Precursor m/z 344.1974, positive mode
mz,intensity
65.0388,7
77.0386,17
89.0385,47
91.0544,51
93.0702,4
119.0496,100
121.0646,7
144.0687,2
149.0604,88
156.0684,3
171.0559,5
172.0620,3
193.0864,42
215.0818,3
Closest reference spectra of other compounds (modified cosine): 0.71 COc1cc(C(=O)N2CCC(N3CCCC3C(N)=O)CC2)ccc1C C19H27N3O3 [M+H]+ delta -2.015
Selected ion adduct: [M+H]+
Proposed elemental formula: C19H25N3O3
Which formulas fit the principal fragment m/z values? 149.0604 C9H9O2+; 119.0496 C8H7O+; 91.0544 C7H7+
Note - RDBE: 9
What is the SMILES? CCOCc1cc(C(=O)N2CCCC(n3ccnc3)C2)ccc1OC
Library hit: 1-[3-(ethoxymethyl)-4-methoxybenzoyl]-3-(1H-imidazol-1-yl)piperidine
Which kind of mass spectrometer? Bruker timsTOF Pro 2
Which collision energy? 60 eV
CCS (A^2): 177.9
